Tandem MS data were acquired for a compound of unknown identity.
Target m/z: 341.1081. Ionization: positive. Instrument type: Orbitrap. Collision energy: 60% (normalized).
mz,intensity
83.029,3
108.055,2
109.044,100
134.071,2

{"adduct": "[M+H]+", "formula": "C14H17FN4O3S", "smiles": "O=S(=O)(Cc1ccccc1F)NCC1CCC(c2ncn[nH]2)O1"}
